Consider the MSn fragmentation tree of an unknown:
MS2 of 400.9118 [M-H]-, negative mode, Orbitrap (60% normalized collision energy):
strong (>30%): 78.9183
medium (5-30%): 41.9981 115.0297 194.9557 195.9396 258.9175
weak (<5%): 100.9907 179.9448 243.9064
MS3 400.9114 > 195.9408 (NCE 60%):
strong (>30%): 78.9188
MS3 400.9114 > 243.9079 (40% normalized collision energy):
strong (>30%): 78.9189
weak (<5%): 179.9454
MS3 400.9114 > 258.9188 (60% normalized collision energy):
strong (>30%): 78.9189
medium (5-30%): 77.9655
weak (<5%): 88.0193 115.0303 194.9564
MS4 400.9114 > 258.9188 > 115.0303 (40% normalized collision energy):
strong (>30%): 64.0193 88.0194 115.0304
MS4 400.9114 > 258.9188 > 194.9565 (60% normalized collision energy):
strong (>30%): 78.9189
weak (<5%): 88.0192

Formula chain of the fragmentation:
C12H7BrClN4O3S- -(C5H4ClN3O)-> C7H3BrNO2S-
C12H7BrClN4O3S- -(C5H3ClN2O)-> C7H4BrN2O2S-
formula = C12H8BrClN4O3S
smiles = N#Cc1cc(Br)cc(S(=O)(=O)NC(=O)Cn2cc(Cl)cn2)c1
